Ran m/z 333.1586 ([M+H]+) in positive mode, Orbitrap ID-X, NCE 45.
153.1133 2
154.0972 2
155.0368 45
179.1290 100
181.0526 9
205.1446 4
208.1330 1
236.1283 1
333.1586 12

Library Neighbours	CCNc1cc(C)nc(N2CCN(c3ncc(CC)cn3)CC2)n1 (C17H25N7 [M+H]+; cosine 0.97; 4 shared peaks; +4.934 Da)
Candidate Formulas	C11H26FN2O6P (+0.2 ppm), C16H21ClN6 (-0.9 ppm), C15H25ClN2O4 (+3.1 ppm); 24 CHNOPSFCl formulas within 5 ppm
Formula	C16H21ClN6
Rdbe	9
Smiles	Cc1cc(N(C)C)nc(N2CCN(c3ccc(Cl)cn3)CC2)n1
